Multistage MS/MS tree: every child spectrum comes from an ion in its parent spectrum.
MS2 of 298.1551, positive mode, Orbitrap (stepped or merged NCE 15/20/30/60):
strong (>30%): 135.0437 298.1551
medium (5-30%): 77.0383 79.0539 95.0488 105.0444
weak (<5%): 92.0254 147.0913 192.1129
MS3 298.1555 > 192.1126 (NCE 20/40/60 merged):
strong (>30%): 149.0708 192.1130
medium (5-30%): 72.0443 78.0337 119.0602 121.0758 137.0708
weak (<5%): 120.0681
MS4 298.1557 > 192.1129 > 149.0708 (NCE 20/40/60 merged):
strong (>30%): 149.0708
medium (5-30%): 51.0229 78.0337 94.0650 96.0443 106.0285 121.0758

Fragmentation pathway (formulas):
C17H20N3O2+ -(C7H6O)-> C10H14N3O+ -(C2H5N)-> C8H9N2O+
Q: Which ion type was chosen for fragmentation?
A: [M+H]+
Q: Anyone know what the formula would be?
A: C17H19N3O2
Q: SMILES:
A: COc1ccccc1C(=O)NC1CCN(c2ccccn2)C1
